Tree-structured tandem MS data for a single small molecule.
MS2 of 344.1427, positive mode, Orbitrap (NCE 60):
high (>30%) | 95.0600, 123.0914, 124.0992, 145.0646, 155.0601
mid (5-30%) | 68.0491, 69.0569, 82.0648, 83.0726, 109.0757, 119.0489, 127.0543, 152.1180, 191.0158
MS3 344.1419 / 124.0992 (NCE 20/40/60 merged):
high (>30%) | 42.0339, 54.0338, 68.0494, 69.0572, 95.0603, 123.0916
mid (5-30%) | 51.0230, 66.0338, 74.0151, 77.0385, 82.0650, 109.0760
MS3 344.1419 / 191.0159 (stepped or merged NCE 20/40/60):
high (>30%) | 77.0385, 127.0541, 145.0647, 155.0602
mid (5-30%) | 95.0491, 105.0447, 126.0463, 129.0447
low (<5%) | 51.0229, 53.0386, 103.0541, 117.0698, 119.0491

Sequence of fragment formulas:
C18H22N3O2S+, minus C11H10NO2S gives C7H12N2+
C18H22N3O2S+, minus C8H15N3 gives C10H7O2S+
Question: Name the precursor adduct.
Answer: [M+H]+
Question: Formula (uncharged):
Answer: C18H21N3O2S
Question: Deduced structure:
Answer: CCn1cc(CN(C)S(=O)(=O)c2ccc3ccccc3c2)c(C)n1
